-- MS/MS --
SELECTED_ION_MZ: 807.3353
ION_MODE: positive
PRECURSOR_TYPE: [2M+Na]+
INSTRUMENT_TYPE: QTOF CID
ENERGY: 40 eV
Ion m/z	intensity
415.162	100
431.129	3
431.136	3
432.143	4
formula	C23H24N2O4
rdbe	13
